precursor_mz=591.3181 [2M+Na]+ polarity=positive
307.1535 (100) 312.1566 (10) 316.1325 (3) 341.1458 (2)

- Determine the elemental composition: C16H20N4O
- Major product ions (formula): 307.1535 C16H20N4NaO+
- Instrument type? Bruker timsTOF Pro 2
- Collision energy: 20/40/60 eV combined
- CCS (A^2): 241.4
